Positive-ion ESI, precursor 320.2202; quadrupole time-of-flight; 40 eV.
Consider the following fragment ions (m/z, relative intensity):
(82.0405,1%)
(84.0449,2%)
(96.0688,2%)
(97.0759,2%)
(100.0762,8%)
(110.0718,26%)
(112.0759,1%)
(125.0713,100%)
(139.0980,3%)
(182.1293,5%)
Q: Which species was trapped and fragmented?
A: [M+H]+
Q: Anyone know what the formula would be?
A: C15H25N7O
Q: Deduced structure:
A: CCn1ncc(CNCC2OCCN(C)C2c2cncn2C)n1
